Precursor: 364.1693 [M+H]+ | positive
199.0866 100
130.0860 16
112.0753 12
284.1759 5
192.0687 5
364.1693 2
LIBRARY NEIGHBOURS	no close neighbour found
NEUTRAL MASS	363.1617
CANDIDATE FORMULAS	C18H25N3O3S (+1.0 ppm), C14H28ClF2NO5 (-1.1 ppm), C17H30ClNO3S (-4.0 ppm), C14H24F2N5O2P (-4.3 ppm); 34 CHNOPSFCl formulas within 5 ppm
FORMULA	C18H25N3O3S
GROUPS	amide; sulfone; benzene ring; pyrazole
SMILES	Cc1ccccc1-n1ncc(C(=O)N(C)CC(C)(C)S(C)(=O)=O)c1C
INSTRUMENT	Orbitrap ID-X
COLLISION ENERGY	30% (normalized)
